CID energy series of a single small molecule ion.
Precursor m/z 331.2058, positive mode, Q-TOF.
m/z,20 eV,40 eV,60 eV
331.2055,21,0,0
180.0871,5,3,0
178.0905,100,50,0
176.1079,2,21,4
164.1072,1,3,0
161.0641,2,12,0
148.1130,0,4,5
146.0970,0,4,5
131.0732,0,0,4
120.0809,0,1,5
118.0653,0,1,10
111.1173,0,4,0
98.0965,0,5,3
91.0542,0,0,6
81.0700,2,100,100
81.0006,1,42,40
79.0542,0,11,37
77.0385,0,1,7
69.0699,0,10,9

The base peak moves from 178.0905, C7H16NO2S+, at the lowest energy to 81.0700, C6H9+, at the highest.
ADDUCT	[M+H]+
FRAGMENTS	178.0905 C7H16NO2S+; 176.1079 C11H14NO+; 161.0641 C7H13O2S+; 118.0653 C8H8N+; 81.0700 C6H9+; 81.0006 CH5O2S+; 79.0542 C6H7+
FORMULA	C16H30N2O3S
SMILES	C1CC(S(C)(=O)=O)CCC1NC(=O)NC1CCCCC1CC
NAME	3-(2-ethylcyclohexyl)-1-[(1s,4s)-4-methanesulfonylcyclohexyl]urea
